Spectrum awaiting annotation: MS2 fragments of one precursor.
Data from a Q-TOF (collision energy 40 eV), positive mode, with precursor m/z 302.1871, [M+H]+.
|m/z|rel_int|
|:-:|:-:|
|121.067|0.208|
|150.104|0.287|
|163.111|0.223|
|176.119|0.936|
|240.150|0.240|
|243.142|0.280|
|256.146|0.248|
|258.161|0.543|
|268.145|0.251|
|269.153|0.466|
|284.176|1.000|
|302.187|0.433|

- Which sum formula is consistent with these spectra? C17H23N3O2
- Output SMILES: COc1ccc(Cc2c(C)nc(N(C)CCO)nc2C)cc1
